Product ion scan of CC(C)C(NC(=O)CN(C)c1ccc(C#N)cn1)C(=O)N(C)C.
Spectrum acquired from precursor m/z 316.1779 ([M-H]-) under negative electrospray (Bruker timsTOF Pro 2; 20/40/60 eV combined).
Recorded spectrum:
++ (5-30%) | 116.0269 [C6H2N3-] / 131.0491 / 157.0285 / 172.0517 [C9H6N3O-]
+++ (above 30% of base peak) | 103.0302 [C6H3N2-] / 132.0569 [C7H6N3-] / 146.0726 [C8H8N3-] / 316.1780 [C16H22N5O2-]
